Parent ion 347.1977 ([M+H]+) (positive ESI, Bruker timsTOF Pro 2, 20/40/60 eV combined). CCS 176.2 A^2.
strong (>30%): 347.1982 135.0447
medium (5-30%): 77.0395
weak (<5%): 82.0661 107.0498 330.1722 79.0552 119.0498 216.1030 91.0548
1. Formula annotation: C19H26N2O4
2. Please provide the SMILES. NC(=O)C1CCOC1CC1CCN(Cc2cccc(C(=O)O)c2)CC1
3. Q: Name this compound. 3-[(4-{[(2R,3R)-3-carbamoyloxolan-2-yl]methyl}piperidin-1-yl)methyl]benzoic acid
